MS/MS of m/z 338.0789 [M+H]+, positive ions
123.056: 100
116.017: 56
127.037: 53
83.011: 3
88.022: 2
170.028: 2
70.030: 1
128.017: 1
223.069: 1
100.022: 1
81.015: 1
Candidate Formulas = C16H16ClNO5 (-0.2 ppm), C9H16ClN7O3S (-2.3 ppm), C12H14F3N3O3S (+2.5 ppm), C16H12N5O2P (-3.7 ppm), C9H18F2NO8P (-6.5 ppm); 95 CHNOPSFCl formulas within 10 ppm
Formula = C12H14F3N3O3S
Fragments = 127.037 C4H6F3O+; 123.056 C6H7N2O+; 116.017 C4H6NOS+
Smiles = c1(C(C)OCC(F)(F)F)noc(CCn2c(C)csc2=O)n1
Instrument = Bruker timsTOF Pro 2
Collision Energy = 40 eV
Ccs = 165.2
